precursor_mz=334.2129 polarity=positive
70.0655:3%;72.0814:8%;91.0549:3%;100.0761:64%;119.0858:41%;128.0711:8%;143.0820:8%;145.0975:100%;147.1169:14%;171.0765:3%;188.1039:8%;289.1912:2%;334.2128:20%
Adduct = [M+H]+
Candidate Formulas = C11H27N9OS (-0.9 ppm), C18H27N3O3 (+1.1 ppm), C16H32NO4P (-3.8 ppm), C11H24FN9O2 (+5.8 ppm), C15H31N3O3S (-9.0 ppm); 17 CHNOPSFCl formulas within 10 ppm
Formula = C18H27N3O3
Fragments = 147.1169 C11H15+, 145.0975 C6H13N2O2+, 128.0711 C6H10NO2+, 119.0858 C9H11+, 100.0761 C5H10NO+
Diagnostic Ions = 100.0761 = methylene-morpholinium; 91.0549 = benzyl/tropylium
Smiles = Cc1cc(C)cc(CC(C)NC(=O)N2CC(C)OC(C(N)=O)C2)c1
Instrument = Bruker timsTOF Pro 2
Collision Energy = 20/40/60 eV combined
Ccs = 175.4
